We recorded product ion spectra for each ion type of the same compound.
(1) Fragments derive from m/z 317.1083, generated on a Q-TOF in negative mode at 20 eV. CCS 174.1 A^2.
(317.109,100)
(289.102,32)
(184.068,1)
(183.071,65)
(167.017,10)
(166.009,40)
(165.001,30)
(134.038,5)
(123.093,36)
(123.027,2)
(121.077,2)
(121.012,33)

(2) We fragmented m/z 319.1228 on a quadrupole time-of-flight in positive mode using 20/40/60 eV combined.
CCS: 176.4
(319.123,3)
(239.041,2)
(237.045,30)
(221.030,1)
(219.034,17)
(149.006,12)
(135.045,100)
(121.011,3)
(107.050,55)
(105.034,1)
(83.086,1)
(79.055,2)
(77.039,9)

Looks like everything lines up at 318.1156 from 317.1083 as [M-H]-; 318.1155 from 319.1228 as [M+H]+ neutral.
Question: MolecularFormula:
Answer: C15H18N4O2S
Question: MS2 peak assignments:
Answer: from the [M+H]+ precursor, 237.045 C9H9N4O2S+, 219.034 C9H7N4OS+, 149.006 C8H5OS+, 135.045 C8H7O2+, 107.050 C7H7O+
Question: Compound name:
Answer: 4-{[(1-cyclohexyl-1H-1,2,3,4-tetrazol-5-yl)sulfanyl]methyl}benzoic acid
Question: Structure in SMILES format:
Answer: O=C(O)c1ccc(CSc2nnnn2C2CCCCC2)cc1
